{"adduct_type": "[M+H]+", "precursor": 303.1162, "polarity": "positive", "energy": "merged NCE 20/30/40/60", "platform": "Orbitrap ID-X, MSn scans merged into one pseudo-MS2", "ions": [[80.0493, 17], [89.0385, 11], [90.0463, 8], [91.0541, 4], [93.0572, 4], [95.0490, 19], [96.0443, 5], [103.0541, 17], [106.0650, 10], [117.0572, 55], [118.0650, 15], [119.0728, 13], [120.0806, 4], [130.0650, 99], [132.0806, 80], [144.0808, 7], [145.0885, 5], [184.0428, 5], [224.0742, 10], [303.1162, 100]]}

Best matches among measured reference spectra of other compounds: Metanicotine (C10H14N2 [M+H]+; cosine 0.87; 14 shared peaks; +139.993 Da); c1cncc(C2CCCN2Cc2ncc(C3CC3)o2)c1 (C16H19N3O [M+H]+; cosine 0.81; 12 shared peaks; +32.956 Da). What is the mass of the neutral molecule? 302.1089. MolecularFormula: C16H18N2O2S. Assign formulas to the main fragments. 132.0806 C9H10N+, 130.0650 C9H8N+, 117.0572 C8H7N+. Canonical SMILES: O=S(C)(=O)c1ccccc1N1CCCC1c1cccnc1.
